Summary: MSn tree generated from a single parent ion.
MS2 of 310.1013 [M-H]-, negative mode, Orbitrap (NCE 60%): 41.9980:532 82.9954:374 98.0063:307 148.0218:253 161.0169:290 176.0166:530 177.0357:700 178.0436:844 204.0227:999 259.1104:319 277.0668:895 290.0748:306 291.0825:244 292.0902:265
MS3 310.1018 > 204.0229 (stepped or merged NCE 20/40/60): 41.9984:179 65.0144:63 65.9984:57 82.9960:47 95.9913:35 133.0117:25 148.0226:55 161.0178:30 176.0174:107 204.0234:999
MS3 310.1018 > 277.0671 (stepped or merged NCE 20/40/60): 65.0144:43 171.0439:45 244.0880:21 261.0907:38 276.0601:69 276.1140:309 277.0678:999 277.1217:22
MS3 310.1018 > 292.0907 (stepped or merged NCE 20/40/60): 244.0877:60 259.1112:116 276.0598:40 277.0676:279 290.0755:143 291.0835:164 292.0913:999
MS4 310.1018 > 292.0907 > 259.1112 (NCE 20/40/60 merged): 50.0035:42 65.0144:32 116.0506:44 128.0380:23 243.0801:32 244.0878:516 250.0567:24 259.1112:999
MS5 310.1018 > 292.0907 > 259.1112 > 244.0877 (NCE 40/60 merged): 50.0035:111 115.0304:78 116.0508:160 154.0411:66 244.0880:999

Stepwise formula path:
C17H16N3OS- -(C8H10)-> C9H6N3OS-
C17H16N3OS- -(CH5O)-> C16H11N3S-
C17H16N3OS- -(H2O)-> C17H14N3S- -(HS)-> C17H13N3- -(CH3)-> C16H10N3-
Formula	C17H17N3OS
Smiles	CCc1ccc(C(=O)Nc2cc(-c3ccn[nH]3)sc2C)cc1
Name	4-ETHYL-N-[2-METHYL-5-(1H-PYRAZOL-5-YL)THIOPHEN-3-YL]BENZAMIDE
